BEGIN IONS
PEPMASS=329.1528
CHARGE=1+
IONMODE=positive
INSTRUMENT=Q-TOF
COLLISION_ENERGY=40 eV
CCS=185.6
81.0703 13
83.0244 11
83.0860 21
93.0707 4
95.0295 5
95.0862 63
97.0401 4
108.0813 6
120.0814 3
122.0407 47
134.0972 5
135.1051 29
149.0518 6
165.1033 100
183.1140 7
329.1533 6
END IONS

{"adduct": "[M+H]+", "neutral_mass": "328.1448", "precursor_ion": "C16H18FN6O+", "formula": "C16H17FN6O", "groups": "benzene ring, aryl fluoride", "smiles": "c1c(F)cccc1-c1nnn(Cc2noc(C3CCCCC3)n2)n1"}
